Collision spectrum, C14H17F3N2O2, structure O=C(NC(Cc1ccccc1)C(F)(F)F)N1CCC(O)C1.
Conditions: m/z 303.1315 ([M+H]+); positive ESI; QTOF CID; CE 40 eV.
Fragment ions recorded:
strong (>30%): 114.0555 70.0653
medium (5-30%): 216.0635 178.0467 109.0451 96.0448 91.0543 88.0758 86.0238 78.0342 68.0499
weak (<5%): 198.0541
Collision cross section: 159.8
